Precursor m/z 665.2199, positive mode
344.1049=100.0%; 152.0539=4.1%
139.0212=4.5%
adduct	[2M+Na]+
neutral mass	321.1147
formula	C15H19N3O3S
fragments	139.0212 C7H7OS+
groups	amide, methoxy, pyrrolidine, thiophene
smiles	C1C(OC)CN(C(=O)c2cc(C)sc2C)C1c1nc(C)no1
name	5-[(2R,4S)-1-(2,5-dimethylthiophene-3-carbonyl)-4-methoxypyrrolidin-2-yl]-3-methyl-1,2,4-oxadiazole
instrument	Bruker timsTOF Pro 2
collision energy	60 eV
ccs	250.5
